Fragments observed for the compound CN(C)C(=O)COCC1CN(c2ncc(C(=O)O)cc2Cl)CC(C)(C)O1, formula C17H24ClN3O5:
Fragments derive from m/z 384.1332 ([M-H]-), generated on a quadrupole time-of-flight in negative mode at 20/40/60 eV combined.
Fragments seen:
Dominant (above 30% of base peak) | 127.990 [C5H3ClNO-] 384.133 [C17H23ClN3O5-] 340.143 [C16H23ClN3O3-]
Intermediate (5-30%) | 102.055 [C4H8NO2-] 181.054 [C9H10ClN2-]
Minor (below 5%) | 267.090 [C13H16ClN2O2-]
